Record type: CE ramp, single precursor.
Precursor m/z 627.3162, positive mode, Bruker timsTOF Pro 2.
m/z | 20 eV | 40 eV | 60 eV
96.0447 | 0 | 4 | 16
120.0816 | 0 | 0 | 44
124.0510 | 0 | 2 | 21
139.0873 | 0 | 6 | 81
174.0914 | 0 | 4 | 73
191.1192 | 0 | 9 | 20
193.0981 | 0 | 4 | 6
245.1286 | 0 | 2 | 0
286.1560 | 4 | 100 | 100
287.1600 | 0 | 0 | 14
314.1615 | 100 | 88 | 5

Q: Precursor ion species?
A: [2M+H]+
Q: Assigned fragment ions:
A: 314.1615 C16H20N5O2+, 191.1192 C11H15N2O+, 174.0914 C11H12NO+, 139.0873 C7H11N2O+, 124.0510 C5H6N3O+, 120.0816 C8H10N+, 96.0447 C5H6NO+
Q: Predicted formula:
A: C16H19N5O2
Q: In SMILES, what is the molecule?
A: CC1CC(NC(=O)Cc2cnnn2C)C(=O)N1c1ccccc1
